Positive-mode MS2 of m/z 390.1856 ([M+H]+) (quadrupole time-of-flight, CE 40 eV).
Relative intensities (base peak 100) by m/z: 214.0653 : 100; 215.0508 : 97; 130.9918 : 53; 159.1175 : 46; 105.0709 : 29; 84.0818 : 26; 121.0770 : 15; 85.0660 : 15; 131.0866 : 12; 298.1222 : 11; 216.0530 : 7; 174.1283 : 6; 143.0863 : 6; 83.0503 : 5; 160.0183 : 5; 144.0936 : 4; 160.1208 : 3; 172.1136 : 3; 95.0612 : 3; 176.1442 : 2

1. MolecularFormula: C20H27N3O3S
2. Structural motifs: sulfonamide, benzene ring, piperidine, pyrazole
3. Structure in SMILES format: Cc1ccc(C2CCCCN2S(=O)(=O)c2cnn(C3CCOCC3)c2)cc1
